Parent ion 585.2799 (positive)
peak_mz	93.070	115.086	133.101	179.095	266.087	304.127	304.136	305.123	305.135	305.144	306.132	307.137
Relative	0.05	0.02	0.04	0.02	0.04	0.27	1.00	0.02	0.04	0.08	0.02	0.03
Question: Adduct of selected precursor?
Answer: [2M+Na]+
Question: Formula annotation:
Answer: C15H23NO2S
Question: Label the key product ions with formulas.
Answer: 133.101 C10H13+
Question: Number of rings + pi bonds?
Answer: 5
Question: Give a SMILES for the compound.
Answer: Cc1c(C)cc(C)c(C)c1S(=O)(=O)NC1CCCC1
Question: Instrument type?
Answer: Bruker timsTOF Pro 2
Question: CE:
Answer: 60 eV
Question: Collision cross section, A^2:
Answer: 247.5
